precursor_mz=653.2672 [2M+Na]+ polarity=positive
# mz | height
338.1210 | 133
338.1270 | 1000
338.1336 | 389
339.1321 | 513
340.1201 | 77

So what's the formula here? C17H21N3OS
Which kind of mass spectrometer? Bruker timsTOF Pro 2
CE: 40 eV
CCS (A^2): 276.9
